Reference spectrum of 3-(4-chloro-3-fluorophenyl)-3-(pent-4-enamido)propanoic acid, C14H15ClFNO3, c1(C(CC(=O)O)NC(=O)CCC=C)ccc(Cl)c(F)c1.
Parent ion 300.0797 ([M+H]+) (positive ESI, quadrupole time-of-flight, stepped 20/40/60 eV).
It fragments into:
83.0491 8.6 = C5H7O+
95.0298 75.9 = C6H4F+
100.0764 100.0 = C5H10NO+
111.0002 10.1 = C6H4Cl+
120.0384 14.8 = C8H5F+
131.0066 46.2 = C6H5ClF+
155.0062 14.5 = C8H5ClF+
158.0174 91.3 = C7H6ClFN+
159.0014 93.9
183.0014 39.8 = C9H5ClFO+
200.0282 17.5 = C9H8ClFNO+
201.0121 23.2 = C9H7ClFO2+
218.0384 16.5 = C9H10ClFNO2+
240.0585 16.6 = C12H12ClFNO+
300.0803 24.9 = C14H16ClFNO3+
